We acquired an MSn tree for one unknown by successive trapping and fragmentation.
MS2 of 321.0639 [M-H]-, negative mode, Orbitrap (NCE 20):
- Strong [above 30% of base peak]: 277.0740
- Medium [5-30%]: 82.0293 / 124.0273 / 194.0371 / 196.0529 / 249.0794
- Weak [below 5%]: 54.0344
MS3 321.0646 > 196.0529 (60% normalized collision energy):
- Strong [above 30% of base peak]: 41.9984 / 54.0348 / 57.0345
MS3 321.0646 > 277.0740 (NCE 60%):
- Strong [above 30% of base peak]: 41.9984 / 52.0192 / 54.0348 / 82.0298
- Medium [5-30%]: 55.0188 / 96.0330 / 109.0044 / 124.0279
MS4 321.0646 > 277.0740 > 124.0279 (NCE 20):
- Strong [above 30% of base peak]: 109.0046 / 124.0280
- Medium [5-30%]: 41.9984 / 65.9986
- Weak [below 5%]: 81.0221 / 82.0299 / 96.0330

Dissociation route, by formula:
C15H14ClN2O4- -(C5H3NO3)-> C10H11ClNO-
C15H14ClN2O4- -(CO2)-> C14H14ClN2O2- -(C9H10Cl)-> C5H4N2O2-
Formula	C15H15ClN2O4
Smiles	CCC(NC(=O)c1ncoc1C)(C(=O)O)c1ccc(Cl)cc1
